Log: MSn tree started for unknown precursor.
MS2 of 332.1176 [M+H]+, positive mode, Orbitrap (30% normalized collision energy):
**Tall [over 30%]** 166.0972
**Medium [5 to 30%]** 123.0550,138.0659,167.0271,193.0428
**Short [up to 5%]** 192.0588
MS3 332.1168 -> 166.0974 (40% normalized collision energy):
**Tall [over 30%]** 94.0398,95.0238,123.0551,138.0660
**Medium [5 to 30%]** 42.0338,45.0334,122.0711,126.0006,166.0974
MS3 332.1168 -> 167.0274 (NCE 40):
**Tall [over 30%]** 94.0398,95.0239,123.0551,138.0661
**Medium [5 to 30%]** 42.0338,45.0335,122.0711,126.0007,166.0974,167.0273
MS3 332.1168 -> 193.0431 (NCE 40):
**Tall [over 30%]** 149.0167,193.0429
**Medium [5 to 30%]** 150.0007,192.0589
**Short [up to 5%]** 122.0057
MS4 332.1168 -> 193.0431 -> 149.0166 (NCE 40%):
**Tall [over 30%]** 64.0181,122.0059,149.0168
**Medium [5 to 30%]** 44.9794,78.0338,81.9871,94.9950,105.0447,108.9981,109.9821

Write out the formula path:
C15H18N5O2S+ -(C7H6N2OS)-> C8H12N3O+
C15H18N5O2S+ -(C8H11N3O)-> C7H7N2OS+
C15H18N5O2S+ -(C6H9N3O)-> C9H9N2OS+ -(C2H4O)-> C7H5N2S+
Composition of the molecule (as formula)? C15H17N5O2S. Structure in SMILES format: c1(C)nc2sccc2c(=O)n1CCNC(=O)c1ccnn1CC.
